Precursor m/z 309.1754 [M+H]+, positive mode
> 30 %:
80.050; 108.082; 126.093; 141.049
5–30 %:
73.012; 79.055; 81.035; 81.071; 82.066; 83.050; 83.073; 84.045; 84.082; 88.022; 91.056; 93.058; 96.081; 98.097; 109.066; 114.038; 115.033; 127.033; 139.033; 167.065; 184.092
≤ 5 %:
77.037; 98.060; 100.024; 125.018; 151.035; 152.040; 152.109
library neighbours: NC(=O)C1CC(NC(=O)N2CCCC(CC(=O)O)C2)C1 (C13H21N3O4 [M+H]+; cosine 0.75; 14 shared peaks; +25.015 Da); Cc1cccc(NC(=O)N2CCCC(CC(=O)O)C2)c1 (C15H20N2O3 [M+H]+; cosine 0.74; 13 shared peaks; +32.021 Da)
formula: C15H24N4OS
fragments: 141.049 C6H9N2S+, 126.093 C7H12NO+, 80.050 C5H6N+
smiles: Cc1cnc(N2CCN(C(=O)CC3CCCNC3)CC2)s1
name: 1-[4-(5-methyl-1,3-thiazol-2-yl)piperazin-1-yl]-2-(piperidin-3-yl)ethan-1-one
instrument: Bruker timsTOF Pro 2
collision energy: 60 eV
ccs: 177.8
